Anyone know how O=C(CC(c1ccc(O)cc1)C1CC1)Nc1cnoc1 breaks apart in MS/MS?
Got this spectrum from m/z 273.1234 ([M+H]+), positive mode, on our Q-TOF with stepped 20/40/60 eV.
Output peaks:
n mz rel_int
1 77.039 12
2 79.055 6
3 91.055 22
4 107.049 47
5 111.020 4
6 119.086 12
7 121.065 6
8 124.076 11
9 131.050 7
10 132.057 17
11 137.071 16
12 147.081 100
13 152.071 7
14 179.082 16
15 189.065 12
16 273.124 5
Ion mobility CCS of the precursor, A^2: 167.7
